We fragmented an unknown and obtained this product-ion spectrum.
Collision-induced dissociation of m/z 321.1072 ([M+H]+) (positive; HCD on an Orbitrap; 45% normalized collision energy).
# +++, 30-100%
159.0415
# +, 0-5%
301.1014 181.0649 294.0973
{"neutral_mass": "320.0997", "precursor_ion": "C14H12F3N6+", "fragments": "301.1014 C14H11F2N6+, 159.0415 C8H6F3+", "neutral_losses": "FH (hydrogen fluoride) to 301.1014", "formula": "C14H11F3N6", "rdbe": "11", "groups": "benzene ring; pyrimidine; trifluoromethyl", "smiles": "FC(F)(F)c1cccc(CNc2cc(-n3cncn3)ncn2)c1", "name": "6-(1H-1,2,4-triazol-1-yl)-N-{[3-(trifluoromethyl)phenyl]methyl}pyrimidin-4-amine"}
